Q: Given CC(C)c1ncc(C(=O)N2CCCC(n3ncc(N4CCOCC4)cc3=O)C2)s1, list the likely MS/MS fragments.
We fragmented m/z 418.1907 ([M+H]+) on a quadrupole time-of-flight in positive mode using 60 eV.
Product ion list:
large: m/z 126.038 [C6H8NS+] / 154.033 [C7H8NOS+]
medium: m/z 83.991 [C3H2NS+] / 182.093 [C8H12N3O2+]
small: m/z 237.106 [C12H17N2OS+] / 291.146 [C14H19N4O3+]
